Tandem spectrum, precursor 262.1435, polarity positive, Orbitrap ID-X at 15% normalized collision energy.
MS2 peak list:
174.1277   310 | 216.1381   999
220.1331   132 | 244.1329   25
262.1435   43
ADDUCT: [M+H]+
FORMULA: C15H19NO3
SMILES: CC(=O)NC1(C(=O)O)CCC(c2ccccc2)CC1
